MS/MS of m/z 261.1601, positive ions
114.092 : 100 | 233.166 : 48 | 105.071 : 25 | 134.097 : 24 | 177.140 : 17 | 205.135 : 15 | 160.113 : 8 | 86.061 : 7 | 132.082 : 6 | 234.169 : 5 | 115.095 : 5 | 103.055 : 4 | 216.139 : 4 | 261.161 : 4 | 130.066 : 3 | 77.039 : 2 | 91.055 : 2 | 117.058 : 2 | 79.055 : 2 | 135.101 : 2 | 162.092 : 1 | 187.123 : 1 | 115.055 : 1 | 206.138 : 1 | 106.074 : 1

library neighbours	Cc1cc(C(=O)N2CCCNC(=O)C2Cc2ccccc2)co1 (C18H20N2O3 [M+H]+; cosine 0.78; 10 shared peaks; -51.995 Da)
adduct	[M+H]+
neutral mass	260.1525
formula	C15H20N2O2
smiles	CCC(=O)N1CCCNC(=O)C1Cc1ccccc1
instrument	Bruker timsTOF Pro 2
collision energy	20/40/60 eV combined
ccs	157.0
